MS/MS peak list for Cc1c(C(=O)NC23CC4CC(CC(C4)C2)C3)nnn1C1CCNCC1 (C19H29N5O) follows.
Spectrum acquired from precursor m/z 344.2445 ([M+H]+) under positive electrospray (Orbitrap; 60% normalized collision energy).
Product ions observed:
55.054 -- 27, 56.049 -- 28, 72.080 -- 18, 79.054 -- 12, 82.065 -- 20, 84.080 -- 61, 93.070 -- 17, 107.085 -- 12, 108.080 -- 14, 135.117 -- 100, 136.075 -- 26, 190.159 -- 14
